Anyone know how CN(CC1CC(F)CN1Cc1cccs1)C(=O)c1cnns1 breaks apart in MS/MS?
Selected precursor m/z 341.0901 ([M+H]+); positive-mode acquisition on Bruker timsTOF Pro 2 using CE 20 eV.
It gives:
# +++ (above 30% of base peak)
97.011
# ++ (5-30%)
192.075 215.065 216.072 341.091
# + (below 5%)
99.007 183.093 185.109 229.081 313.085
CCS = 172.5
